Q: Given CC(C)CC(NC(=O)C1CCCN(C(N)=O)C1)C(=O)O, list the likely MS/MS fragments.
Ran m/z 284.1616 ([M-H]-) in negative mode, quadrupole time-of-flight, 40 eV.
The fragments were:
**Intense (over 30%)** 197.166 [C11H21N2O-],130.087 [C6H12NO2-],128.108 [C7H14NO-]
**Moderate (5 to 30%)** 241.156 [C12H21N2O3-],168.140 [C10H18NO-]
**Faint (up to 5%)** 195.150 [C11H19N2O-],180.139 [C11H18NO-],82.066 [C5H8N-]
CCS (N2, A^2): 169.7
